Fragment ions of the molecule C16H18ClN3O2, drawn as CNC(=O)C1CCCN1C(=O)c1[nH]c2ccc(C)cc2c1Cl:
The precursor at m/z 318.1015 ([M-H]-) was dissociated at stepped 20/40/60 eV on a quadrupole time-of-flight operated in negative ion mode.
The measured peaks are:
114.0566 25
163.0194 3
164.0275 100 C9H7ClN-
189.0228 13 C10H6ClN2-
221.0493 23 C11H10ClN2O-
225.1039 2 C14H13N2O-
249.0669 3 C15H9N2O2-
251.0831 6 C15H11N2O2-
261.0798 3 C14H14ClN2O-
282.1268 31 C16H16N3O2-
318.1027 100 C16H17ClN3O2-
CCS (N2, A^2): 175.0
